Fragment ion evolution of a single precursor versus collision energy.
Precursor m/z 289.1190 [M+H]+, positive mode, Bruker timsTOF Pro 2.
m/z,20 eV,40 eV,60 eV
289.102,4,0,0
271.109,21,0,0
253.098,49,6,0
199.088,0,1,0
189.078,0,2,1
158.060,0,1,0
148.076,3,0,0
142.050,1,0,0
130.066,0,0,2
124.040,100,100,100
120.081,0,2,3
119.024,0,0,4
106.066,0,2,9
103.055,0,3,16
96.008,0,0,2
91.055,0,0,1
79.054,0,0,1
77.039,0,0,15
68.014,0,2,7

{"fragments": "271.109 C15H15N2O3+; 253.098 C15H13N2O2+; 124.040 C6H6NO2+; 103.055 C8H7+; 77.039 C6H5+", "formula": "C15H16N2O4", "smiles": "CCc1ocnc1C(=O)Nc1cccc(CCC(=O)O)c1"}
